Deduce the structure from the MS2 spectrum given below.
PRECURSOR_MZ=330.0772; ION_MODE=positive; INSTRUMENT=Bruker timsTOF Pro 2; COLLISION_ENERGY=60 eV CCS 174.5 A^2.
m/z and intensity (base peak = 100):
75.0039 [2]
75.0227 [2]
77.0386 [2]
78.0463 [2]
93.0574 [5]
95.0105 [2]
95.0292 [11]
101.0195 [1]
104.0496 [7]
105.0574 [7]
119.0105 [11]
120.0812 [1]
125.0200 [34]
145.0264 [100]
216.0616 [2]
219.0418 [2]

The [M+H]+ assignment implies a neutral mass of 330.0772 - 1.0073 = 329.0699 Da.
79 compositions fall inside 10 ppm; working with C15H14F3NO2S (+0.6 ppm; RDBE 8).
Fragment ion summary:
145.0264 C7H4F3+, loss of C8H11NO2S
125.0200 C7H3F2+, loss of C8H12FNO2S
105.0574 C7H7N+, loss of C8H8F3O2S
104.0496 C7H6N+, loss of C8H9F3O2S
95.0292 C6H4F+, loss of C9H11F2NO2S
Correct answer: Cc1ccc(NCc2cc(F)c(F)c(F)c2)cc1S(C)(=O)=O with formula C15H14F3NO2S
